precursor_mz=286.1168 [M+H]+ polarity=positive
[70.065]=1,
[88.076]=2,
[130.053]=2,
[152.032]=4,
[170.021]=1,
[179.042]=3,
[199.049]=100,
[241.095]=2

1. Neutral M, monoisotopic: 285.1089
2. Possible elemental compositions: C10H15F4N3O2 (-1.8 ppm), C13H14F3N3O (+2.2 ppm), C7H17ClFN7O2 (-7.4 ppm); 29 CHNOPSFCl formulas within 10 ppm
3. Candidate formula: C13H14F3N3O
4. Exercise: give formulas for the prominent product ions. 199.049 C9H6F3N2+
5. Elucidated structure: CC(C)(CNc1ccc(C#N)c(C(F)(F)F)c1)C(N)=O
6. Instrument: Bruker timsTOF Pro 2
7. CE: 40 eV
8. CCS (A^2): 167.8
